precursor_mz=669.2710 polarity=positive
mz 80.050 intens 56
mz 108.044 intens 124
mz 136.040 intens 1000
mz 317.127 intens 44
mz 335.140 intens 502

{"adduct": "[2M+H]+", "formula": "C20H18N2O3", "fragments": "335.140 C20H19N2O3+, 136.040 C7H6NO2+, 108.044 C6H6NO+", "smiles": "Cc1ccc(Oc2ccccc2NC(=O)c2ccn(C)c(=O)c2)cc1", "instrument": "Bruker timsTOF Pro 2", "collision_energy": "60 eV", "ccs": "249.2"}
